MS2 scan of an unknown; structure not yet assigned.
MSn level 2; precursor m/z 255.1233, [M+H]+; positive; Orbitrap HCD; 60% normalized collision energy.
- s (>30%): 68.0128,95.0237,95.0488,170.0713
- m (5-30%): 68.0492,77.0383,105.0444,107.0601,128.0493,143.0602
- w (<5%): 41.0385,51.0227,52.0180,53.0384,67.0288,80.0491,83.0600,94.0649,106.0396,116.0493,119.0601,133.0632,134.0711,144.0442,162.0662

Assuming [M+H]+, what neutral mass results? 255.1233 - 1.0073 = 254.1160 Da.
Exam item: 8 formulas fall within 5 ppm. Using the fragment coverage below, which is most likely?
C9H14F4N4 +2.2 ppm, 21%
C14H14N4O -2.9 ppm, 100%
C7H11FN10 +3.2 ppm, 27%
A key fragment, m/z 162.0662, matches C8H8N3O+ derived from C14H14N4O and has no counterpart in C7H11FN10.
C14H14N4O was retained as the molecular formula: -2.9 ppm, RDBE 10, best fragment agreement.
Breaking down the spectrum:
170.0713 C10H8N3+, loss of C4H7NO
162.0662 C8H8N3O+, loss of C6H7N
134.0711 C7H8N3+, loss of C7H7NO
105.0444 C6H5N2+, loss of C8H10N2O
94.0649 C6H8N+, loss of C8H7N3O
77.0383 C6H5+, loss of C8H10N4O; phenyl
Fragment-to-structure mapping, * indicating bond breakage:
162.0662 *C(=O)c1cnc(C2CC2)nc1N
134.0711 *c1cnc(C2CC2)nc1N
94.0649 *Nc1ccccc1
77.0383 *c1ccccc1
Taken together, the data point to Nc1nc(C2CC2)ncc1C(=O)Nc1ccccc1 (C14H14N4O).
